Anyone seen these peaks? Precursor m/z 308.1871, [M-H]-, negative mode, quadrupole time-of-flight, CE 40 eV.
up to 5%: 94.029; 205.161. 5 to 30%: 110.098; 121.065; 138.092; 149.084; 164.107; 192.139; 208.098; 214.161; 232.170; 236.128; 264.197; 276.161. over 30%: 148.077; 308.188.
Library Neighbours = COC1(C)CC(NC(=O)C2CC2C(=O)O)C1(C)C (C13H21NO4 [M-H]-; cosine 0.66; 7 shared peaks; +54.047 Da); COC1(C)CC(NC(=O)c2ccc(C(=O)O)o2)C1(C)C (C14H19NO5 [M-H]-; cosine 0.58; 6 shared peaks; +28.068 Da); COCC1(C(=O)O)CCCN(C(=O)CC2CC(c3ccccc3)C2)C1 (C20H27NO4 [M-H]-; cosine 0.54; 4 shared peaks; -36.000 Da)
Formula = C17H27NO4
Groups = carboxylic acid, amide, methoxy
Smiles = COC1(C)CC(NC(=O)C23CCC(C(=O)O)(CC2)C3)C1(C)C
